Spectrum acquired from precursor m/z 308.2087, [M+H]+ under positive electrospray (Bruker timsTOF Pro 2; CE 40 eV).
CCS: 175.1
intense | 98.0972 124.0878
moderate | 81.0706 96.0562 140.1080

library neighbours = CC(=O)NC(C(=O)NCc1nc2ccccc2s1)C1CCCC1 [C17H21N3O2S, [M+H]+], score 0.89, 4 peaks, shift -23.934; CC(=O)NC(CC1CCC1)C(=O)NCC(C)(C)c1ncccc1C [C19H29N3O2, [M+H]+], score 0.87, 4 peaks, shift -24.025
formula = C15H25N5O2
fragments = 140.1080 C8H14NO+, 124.0878 C6H10N3+, 98.0972 C6H12N+, 96.0562 C4H6N3+, 81.0706 C6H9+
smiles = CCn1nc(C)c(CNC(=O)C(CC2CCC2)NC(C)=O)n1
